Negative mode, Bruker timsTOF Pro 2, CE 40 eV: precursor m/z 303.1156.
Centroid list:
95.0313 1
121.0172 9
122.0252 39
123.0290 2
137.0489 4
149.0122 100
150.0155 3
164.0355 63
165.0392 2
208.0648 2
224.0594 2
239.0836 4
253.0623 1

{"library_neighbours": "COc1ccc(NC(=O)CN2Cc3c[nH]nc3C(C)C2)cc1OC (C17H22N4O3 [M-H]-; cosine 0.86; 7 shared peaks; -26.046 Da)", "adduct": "[M-H]-", "neutral_mass": "304.1223", "formula": "C16H17FN2O3", "precursor_ion": "C16H16FN2O3-", "smiles": "N(CC(=O)Nc1ccc(OC)cc1OC)c1ccccc1F"}
